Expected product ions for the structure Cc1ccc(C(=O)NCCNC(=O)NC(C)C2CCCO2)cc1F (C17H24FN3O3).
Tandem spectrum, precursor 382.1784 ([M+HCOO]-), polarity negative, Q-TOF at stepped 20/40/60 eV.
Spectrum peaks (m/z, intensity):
- big peaks (over 30%): 195.094	336.173
- mid-size peaks (5 to 30%): 109.046
- small peaks (up to 5%): 89.040
